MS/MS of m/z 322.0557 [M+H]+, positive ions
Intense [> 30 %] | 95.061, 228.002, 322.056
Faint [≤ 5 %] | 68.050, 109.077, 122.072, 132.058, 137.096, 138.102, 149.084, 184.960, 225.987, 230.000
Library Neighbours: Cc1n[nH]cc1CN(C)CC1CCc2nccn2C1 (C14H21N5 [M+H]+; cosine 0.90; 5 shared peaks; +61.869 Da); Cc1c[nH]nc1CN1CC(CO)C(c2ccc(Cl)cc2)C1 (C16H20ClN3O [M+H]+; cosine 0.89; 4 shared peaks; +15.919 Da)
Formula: C14H16BrN3O
Smiles: Cc1c[nH]nc1CN1CCOc2ccc(Br)cc2C1
Instrument: Bruker timsTOF Pro 2
Collision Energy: 20/40/60 eV combined
Ccs: 165.6
